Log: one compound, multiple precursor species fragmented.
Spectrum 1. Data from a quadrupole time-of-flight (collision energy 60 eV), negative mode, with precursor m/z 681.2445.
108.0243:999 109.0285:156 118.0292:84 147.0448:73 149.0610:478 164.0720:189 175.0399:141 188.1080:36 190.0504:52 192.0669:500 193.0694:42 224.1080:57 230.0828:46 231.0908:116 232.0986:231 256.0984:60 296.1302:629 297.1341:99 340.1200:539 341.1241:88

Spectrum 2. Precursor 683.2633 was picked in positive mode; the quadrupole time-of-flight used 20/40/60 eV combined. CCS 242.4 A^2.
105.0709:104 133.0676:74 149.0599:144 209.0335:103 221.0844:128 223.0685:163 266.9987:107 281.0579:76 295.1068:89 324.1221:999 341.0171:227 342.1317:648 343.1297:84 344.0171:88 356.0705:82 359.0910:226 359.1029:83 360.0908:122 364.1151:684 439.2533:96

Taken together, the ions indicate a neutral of 341.1259 from 681.2445 as [2M-H]-, 341.1280 from 683.2633 as [2M+H]+.
1. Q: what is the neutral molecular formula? C19H19NO5
2. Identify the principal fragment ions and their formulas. from the [2M-H]- precursor, 340.1200 C19H18NO5-, 296.1302 C18H18NO3-, 232.0986 C13H14NO3-, 192.0669 C10H10NO3-, 149.0610 C9H9O2-
3. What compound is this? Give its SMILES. CC1Oc2ccccc2OC1C(=O)NCCc1cccc(C(=O)O)c1
